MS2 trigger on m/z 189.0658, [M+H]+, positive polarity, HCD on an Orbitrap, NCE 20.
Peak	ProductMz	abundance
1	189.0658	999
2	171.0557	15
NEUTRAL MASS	188.0586
CANDIDATE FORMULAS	C10H8N2O2 (-0.3 ppm), C7H12ClF3 (+3.0 ppm), C5H9ClN6 (+4.3 ppm)
FORMULA	C10H8N2O2
GROUPS	carboxylic acid, benzene ring, imidazole
SMILES	O=C(O)c1cn(-c2ccccc2)cn1
